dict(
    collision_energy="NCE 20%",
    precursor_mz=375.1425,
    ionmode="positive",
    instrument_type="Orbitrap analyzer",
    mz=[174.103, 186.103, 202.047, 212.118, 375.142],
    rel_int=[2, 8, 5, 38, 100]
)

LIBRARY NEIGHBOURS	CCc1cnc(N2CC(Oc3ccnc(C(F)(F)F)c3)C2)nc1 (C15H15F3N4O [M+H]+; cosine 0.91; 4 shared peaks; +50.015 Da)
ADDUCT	[M+H]+
CANDIDATE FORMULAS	C19H17F3N4O (-0.6 ppm), C13H27FN2O5S2 (+1.8 ppm), C16H30Cl2FO2P (+2.1 ppm); 53 CHNOPSFCl formulas within 5 ppm
FORMULA	C19H17F3N4O
FRAGMENTS	212.118 C13H14N3+; 202.047 C9H7F3NO+; 186.103 C11H12N3+
RDBE	12
GROUPS	nitrile; pyridine; trifluoromethyl
SMILES	FC(F)(F)c1cc(OC2CN(c3nc4c(cc3C#N)CCCC4)C2)ccn1
